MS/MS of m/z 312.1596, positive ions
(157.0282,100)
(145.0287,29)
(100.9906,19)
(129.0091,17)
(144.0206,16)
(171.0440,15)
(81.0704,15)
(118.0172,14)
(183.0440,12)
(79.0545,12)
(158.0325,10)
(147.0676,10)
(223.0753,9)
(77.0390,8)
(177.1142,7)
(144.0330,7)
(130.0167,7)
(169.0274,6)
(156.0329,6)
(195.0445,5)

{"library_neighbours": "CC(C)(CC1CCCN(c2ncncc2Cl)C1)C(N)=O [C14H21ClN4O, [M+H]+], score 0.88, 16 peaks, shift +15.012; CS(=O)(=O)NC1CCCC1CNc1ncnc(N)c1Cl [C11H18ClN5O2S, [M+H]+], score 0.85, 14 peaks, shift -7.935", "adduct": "[M+H]+", "formula": "C14H22ClN5O", "fragments": "223.0753 C10H12ClN4+, 183.0440 C7H8ClN4+, 171.0440 C6H8ClN4+, 157.0282 C5H6ClN4+, 145.0287 C4H6ClN4+, 81.0704 C6H9+, 79.0545 C6H7+, 77.0390 C6H5+", "smiles": "N1(c2ncnc(N)c2Cl)CCCC(CC(C)(C)C(N)=O)C1", "instrument": "Bruker timsTOF Pro 2", "collision_energy": "60 eV", "ccs": "170.0"}
